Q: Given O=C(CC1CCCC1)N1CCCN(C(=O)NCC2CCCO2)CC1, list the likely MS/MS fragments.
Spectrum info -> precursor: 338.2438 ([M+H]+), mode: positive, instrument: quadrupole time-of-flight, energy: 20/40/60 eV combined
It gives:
S [> 30 %]: 338.2440 / 211.1810 / 127.0870 / 101.1075 | M [5–30 %]: 228.1714 / 168.1386 / 99.0918 / 99.0554 / 84.0819 / 83.0854 | W [≤ 5 %]: 111.0807 / 73.0759
CCS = 179.5
